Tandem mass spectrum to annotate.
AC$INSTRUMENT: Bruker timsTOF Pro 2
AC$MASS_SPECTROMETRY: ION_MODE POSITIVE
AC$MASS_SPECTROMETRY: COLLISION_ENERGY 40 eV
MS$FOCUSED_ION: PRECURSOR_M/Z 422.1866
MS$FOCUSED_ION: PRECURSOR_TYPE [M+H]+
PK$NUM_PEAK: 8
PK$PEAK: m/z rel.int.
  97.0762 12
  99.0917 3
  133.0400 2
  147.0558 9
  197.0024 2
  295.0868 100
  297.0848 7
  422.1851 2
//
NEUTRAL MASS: 421.1784
PRECURSOR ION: C19H28N5O4S+
FRAGMENTS: 295.0868 C12H15N4O3S+; 99.0917 C5H11N2+; 97.0762 C5H9N2+
FORMULA: C19H27N5O4S
RDBE: 9
GROUPS: amide; tertiary amine; sulfonamide; benzene ring; piperazine; imidazole
NAME: 5-({4-[2-(azepan-1-yl)-2-oxoethyl]piperazin-1-yl}sulfonyl)-2,3-dihydro-1H-1,3-benzodiazol-2-one
SMILES: O=C(CN1CCN(S(=O)(=O)c2ccc3[nH]c(=O)[nH]c3c2)CC1)N1CCCCCC1
